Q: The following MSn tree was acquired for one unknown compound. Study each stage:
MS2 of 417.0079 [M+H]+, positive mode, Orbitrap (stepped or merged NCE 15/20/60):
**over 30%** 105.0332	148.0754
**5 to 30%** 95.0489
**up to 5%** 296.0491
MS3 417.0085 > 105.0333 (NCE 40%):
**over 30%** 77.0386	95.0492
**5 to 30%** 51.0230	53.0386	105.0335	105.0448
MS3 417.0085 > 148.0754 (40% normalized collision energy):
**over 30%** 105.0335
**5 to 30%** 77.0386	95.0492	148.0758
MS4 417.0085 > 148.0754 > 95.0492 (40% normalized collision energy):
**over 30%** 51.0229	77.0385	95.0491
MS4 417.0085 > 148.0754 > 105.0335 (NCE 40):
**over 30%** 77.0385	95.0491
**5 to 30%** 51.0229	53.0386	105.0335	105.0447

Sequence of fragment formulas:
C16H15Cl2N2O5S+ -(C9H10Cl2N2O4S)-> C7H5O+
C16H15Cl2N2O5S+ -(C7H5Cl2NO4S)-> C9H10NO+ -(C3H3N)-> C6H7O+
C16H15Cl2N2O5S+ -(C7H5Cl2NO4S)-> C9H10NO+ -(C2H5N)-> C7H5O+
Formula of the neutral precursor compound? C16H14Cl2N2O5S
State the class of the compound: Benzoic acids and derivatives
Best-matching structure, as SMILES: NS(=O)(=O)c1cc(C(=O)OCCNC(=O)c2ccccc2)c(Cl)cc1Cl
